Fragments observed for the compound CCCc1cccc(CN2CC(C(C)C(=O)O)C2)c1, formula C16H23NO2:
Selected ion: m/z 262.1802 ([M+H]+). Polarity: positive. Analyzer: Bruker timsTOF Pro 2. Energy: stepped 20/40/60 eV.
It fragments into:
strong (>30%): 105.071 [C8H9+] 133.102 [C10H13+] 262.181 [C16H24NO2+]
medium (5-30%): 77.039 [C6H5+] 79.055 [C6H7+] 91.055 [C7H7+] 103.055 [C8H7+] 104.062 [C8H8+] 142.087 [C7H12NO2+]
weak (<5%): 78.046 [C6H6+] 117.071 [C9H9+]
